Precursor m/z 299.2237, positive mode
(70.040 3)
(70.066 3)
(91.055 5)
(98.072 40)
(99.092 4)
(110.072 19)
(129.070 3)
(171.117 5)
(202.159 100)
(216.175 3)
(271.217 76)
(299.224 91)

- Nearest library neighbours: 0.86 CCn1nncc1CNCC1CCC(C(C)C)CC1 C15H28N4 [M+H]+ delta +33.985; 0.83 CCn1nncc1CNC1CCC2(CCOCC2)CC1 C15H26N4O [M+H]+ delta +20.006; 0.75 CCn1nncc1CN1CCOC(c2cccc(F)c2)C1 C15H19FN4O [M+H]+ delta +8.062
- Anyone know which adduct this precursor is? [M+H]+
- Candidate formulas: C18H26N4 (+2.3 ppm), C17H31ClN2 (-3.9 ppm), C15H30N4S (-9.0 ppm); 7 CHNOPSFCl formulas within 10 ppm
- Top-ranked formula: C18H26N4
- Looking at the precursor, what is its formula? C18H27N4+
- What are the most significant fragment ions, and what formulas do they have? 202.159 C14H20N+, 171.117 C13H15+, 129.070 C10H9+, 110.072 C5H8N3+, 98.072 C4H8N3+, 91.055 C7H7+, 70.066 C4H8N+
- What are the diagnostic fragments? 91.055 = benzyl/tropylium
- 2D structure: CCn1nncc1CNCC1CCC(c2ccccc2)CC1
- Which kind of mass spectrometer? Bruker timsTOF Pro 2
- CE: 20 eV
- Collision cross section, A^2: 188.4
